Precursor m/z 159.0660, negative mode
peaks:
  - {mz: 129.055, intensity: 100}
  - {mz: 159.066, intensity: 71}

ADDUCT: [M-H]-
CANDIDATE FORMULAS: C7H12O4 (-1.8 ppm)
FORMULA: C7H12O4
FRAGMENTS: 129.055 C6H9O3-
NEUTRAL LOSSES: CH2O (formaldehyde) to 129.055
SMILES: O=C(O)C1(CO)CCOCC1
INSTRUMENT: Orbitrap ID-X
COLLISION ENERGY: merged NCE 20/30/60
